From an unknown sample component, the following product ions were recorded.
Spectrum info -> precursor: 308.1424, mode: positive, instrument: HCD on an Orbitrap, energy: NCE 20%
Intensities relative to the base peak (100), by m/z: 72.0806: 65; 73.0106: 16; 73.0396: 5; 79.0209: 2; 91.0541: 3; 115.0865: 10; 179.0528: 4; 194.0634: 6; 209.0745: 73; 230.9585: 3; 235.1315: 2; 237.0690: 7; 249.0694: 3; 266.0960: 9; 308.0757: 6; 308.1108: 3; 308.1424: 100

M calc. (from [M+H]+): 308.1424 - 1.0073 = 307.1351 Da
Searched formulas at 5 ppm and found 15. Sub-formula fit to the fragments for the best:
C13H23FNO4P +0.8 ppm, 77%
C15H21N3O2S -1.1 ppm, 99%
C10H22ClN7S +1.7 ppm, 84%
C8H18FN9OS +4.0 ppm, 89%
For C15H21N3O2S, m/z 266.0960 corresponds to C12H16N3O2S+; C8H18FN9OS offers no such fragment.
Consensus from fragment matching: C15H21N3O2S (-1.1 ppm error, RDBE 7).
Diagnostic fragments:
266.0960 C12H16N3O2S+, loss of propene (C3H6)
237.0690 C11H13N2O2S+, loss of C4H9N
209.0745 C10H13N2OS+, loss of C5H9NO
194.0634 C10H12NOS+, loss of C5H10N2O
72.0806 C4H10N+, loss of C11H12N2O2S
The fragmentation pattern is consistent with CCCN1CNC(=S)N(c2ccc(C(=O)OCC)cc2)C1, formula C15H21N3O2S.
